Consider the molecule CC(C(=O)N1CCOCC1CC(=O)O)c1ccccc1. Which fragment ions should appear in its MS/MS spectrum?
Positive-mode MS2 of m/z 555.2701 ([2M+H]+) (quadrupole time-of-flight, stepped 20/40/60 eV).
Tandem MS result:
79.0536 59
86.0606 130
105.0700 345
146.0811 571
218.1187 40
260.1292 75
278.1392 999
CCS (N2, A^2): 221.7
